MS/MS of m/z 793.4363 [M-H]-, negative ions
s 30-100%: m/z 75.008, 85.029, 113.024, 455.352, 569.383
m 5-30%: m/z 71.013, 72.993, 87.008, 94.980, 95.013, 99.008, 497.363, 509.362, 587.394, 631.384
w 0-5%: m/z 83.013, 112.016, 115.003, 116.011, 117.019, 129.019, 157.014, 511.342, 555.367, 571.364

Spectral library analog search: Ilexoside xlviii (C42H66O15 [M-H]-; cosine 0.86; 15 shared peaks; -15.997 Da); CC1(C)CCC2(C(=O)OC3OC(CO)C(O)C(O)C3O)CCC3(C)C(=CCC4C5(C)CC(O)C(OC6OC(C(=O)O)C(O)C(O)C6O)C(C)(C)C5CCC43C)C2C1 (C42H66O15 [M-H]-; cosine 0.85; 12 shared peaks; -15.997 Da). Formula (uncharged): C42H66O14. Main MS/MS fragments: 569.383 C35H53O6-, 85.029 C4H5O2-, 75.008 C2H3O3-. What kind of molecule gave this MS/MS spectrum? Terpene glycosides. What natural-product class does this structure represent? Terpenoids; Triterpenoids; Oleanane triterpenoids. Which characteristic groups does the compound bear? carboxylic acid; ester; alcohol; glycoside. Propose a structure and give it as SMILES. O1C(OC2CCC3(C)C(CCC4(C)C3CC=C3C5CC(C)(C)CCC5(C(=O)OC5OC(CO)C(O)C(O)C5O)CCC34C)C2(C)C)C(O)C(O)C(O)C1C(=O)O. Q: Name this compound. Wedelin. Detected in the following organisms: Panax japonicus, Chenopodium quinoa and others. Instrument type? Orbitrap ID-X. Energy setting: 60% (normalized).
